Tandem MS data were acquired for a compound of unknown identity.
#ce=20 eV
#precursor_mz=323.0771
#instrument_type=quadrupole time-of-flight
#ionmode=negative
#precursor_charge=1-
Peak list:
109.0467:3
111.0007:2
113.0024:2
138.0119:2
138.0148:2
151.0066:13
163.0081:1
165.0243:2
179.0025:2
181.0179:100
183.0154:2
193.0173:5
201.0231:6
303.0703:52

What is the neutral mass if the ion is [M-H]-? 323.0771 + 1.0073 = 324.0844 Da.
Mass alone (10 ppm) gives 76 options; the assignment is C16H15ClF2N2O, error +0.9 ppm, RDBE 9.
Fragments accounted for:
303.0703 C16H13ClFN2O-, loss of hydrogen fluoride (FH)
201.0231 C8H7ClFN2O-, loss of C8H7F
193.0173 C9H6ClN2O-, loss of C7H8F2
181.0179 C8H6ClN2O-, loss of C8H8F2
151.0066 C7H4ClN2-, loss of C9H10F2O
Rough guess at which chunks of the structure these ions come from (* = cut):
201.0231 *NC(=O)CNc1ccc(Cl)cc1F
193.0173 *CNC(=O)CNc1ccc(Cl)cc1*
181.0179 *NC(=O)CNc1ccc(Cl)cc1*
Pretty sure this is 2-[(4-chloro-2-fluorophenyl)amino]-N-[2-(4-fluorophenyl)ethyl]acetamide, C16H15ClF2N2O, SMILES O=C(CNc1ccc(Cl)cc1F)NCCc1ccc(F)cc1.
